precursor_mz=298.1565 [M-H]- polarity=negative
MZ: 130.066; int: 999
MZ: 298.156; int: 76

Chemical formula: C17H21N3O2
Annotate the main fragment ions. 130.066 C9H8N-
SMILES: c1cccc(CC#N)c1CC(=O)NC1CCC(=O)NC1(C)C
Proposed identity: 2-[2-(cyanomethyl)phenyl]-N-(2,2-dimethyl-6-oxopiperidin-3-yl)acetamide
Instrument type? Bruker timsTOF Pro 2
Which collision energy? stepped 20/40/60 eV
CCS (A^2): 173.1
